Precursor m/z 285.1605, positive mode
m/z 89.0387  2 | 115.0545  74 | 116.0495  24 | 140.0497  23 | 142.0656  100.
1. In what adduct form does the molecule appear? [M+H]+
2. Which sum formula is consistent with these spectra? C17H20N2O2
3. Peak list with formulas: 142.0656 C10H8N+; 140.0497 C10H6N+; 116.0495 C8H6N+; 115.0545 C9H7+
4. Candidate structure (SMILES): C1CN(C(=O)C2(c3ccc(C#N)cc3)CC2)CC(C)CO1
5. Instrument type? Bruker timsTOF Pro 2
6. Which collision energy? 40 eV
7. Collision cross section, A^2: 170.3
